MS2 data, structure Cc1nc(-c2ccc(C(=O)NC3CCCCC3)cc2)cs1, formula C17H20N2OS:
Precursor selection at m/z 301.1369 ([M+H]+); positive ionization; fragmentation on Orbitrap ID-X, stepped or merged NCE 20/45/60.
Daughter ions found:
strong (>30%): 105.0695 301.1370 [C17H21N2OS+]
medium (5-30%): 62.0182 79.0538 [C6H7+] 91.0538 103.0538 169.0427 197.0739
weak (<5%): 95.0486 [C6H7O+] 112.1116 126.0369 135.0548
